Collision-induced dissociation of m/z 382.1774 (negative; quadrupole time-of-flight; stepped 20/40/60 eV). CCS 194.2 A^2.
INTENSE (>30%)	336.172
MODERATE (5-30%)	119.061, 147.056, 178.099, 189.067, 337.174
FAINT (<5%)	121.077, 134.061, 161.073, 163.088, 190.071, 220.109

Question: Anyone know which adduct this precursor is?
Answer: [M+HCOO]-
Question: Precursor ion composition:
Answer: C21H24N3O4-
Question: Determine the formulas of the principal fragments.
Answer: 336.172 C20H22N3O2-, 189.067 C10H9N2O2-, 178.099 C9H12N3O-, 147.056 C8H7N2O-, 119.061 C7H7N2-
Question: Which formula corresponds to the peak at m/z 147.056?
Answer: C8H7N2O-
Question: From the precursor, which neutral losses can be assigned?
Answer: CH2O2 (formic acid from the adduct) to 336.172
Question: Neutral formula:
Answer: C20H23N3O2
Question: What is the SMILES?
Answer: CC(=O)Nc1cccc(CNC(=O)N(C)C2CCc3ccccc32)c1
